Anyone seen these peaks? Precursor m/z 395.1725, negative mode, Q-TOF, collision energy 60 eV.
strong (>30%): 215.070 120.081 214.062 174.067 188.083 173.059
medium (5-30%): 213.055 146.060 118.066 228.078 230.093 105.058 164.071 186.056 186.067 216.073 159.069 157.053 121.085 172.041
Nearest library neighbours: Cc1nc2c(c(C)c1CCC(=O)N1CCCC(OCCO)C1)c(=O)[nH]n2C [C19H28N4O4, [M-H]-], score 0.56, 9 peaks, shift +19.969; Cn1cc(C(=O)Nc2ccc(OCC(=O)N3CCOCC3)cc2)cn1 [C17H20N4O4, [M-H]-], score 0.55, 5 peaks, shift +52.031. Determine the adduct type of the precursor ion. [M-H]-. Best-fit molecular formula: C21H24N4O4. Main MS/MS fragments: 228.078 C12H10N3O2-, 214.062 C11H8N3O2-, 188.083 C10H10N3O-, 174.067 C9H8N3O-, 173.059 C11H9O2-, 146.060 C9H8NO-, 120.081 C8H10N-, 118.066 C8H8N-. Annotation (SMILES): C(Cc1c(C)nc2c(c1C)c(=O)[nH]n2C)C(=O)Nc1cccc(CCC(=O)O)c1. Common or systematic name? 3-[3-(3-{1,4,6-trimethyl-3-oxo-1H,2H,3H-pyrazolo[3,4-b]pyridin-5-yl}propanamido)phenyl]propanoic acid.
